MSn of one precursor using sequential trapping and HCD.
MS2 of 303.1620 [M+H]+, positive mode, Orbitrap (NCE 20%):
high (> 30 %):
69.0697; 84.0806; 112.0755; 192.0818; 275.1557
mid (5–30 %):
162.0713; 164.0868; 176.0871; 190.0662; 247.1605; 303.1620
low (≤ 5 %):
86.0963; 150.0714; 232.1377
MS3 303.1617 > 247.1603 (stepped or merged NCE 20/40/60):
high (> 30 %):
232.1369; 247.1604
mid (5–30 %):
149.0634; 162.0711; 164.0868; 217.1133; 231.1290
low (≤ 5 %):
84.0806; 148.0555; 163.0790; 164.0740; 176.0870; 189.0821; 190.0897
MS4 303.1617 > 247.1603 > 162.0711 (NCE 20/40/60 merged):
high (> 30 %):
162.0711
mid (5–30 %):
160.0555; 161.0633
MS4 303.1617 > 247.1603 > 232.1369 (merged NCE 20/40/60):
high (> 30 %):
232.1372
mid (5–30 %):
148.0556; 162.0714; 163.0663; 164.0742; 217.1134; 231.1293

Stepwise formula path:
C16H20FN4O+ -(CN2O)-> C15H20FN2+ -(CH3)-> C14H17FN2+
Q: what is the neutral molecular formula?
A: C16H19FN4O
Q: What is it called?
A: (1-(3-fluoro-2-methylphenyl)-5-methyl-1H-1,2,3-triazol-4-yl)(piperidin-1-yl)methanone
Q: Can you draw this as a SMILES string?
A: O=C(c1nnn(-c2cccc(F)c2C)c1C)N1CCCCC1
